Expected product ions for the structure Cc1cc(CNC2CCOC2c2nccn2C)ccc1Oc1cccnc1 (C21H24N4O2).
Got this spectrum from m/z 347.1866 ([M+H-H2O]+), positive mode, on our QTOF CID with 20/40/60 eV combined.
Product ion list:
347.1855|100 (C21H23N4O+)
83.0613|37 (C4H7N2+)
199.1103|17
171.0910|11 (C11H11N2+)
183.0771|11
120.0451|9 (C7H6NO+)
198.1031|7
89.0376|6 (C7H5+)
130.0645|5 (C9H8N+)
95.0618|3 (C5H7N2+)
200.1204|2
